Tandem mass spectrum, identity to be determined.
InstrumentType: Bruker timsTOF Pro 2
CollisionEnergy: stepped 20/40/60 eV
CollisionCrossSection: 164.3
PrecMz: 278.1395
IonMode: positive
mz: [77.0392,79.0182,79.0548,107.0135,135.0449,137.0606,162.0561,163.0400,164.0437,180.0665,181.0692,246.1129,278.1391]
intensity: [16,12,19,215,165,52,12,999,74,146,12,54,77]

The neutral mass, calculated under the [M+H]+ assumption, is 278.1395 - 1.0073 = 277.1322 Da.
Even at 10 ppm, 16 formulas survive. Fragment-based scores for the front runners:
C8H19N7O2S +0.5 ppm, 63%
C15H19NO4 +2.9 ppm, 92%
C13H21F2NOS +3.7 ppm, 71%
C10H20ClN5O2 +6.0 ppm, 69%
C8H16FN7O3 +8.5 ppm, 74%
Taking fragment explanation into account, C15H19NO4 ranks highest (+2.9 ppm; RDBE 7).
How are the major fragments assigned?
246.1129 C14H16NO3+, loss of methanol (CH4O)
180.0665 C9H10NO3+, loss of C6H10O
163.0400 C9H7O3+, loss of C6H13NO
135.0449 C8H7O2+, loss of C7H13NO2
107.0135 C6H3O2+, loss of C9H17NO2
Explained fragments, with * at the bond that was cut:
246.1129 *CC(NC(=O)c1ccc2c(c1)OCCO2)C1CC1
180.0665 *NC(=O)c1ccc2c(c1)OCCO2
163.0400 *C(=O)c1ccc2c(c1)OCCO2
135.0449 *c1ccc2c(c1)OCCO2
Record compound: N-(1-cyclopropyl-2-methoxyethyl)-2,3-dihydro-1,4-benzodioxine-6-carboxamide [C15H19NO4] C1COc2cc(C(=O)NC(COC)C3CC3)ccc2O1
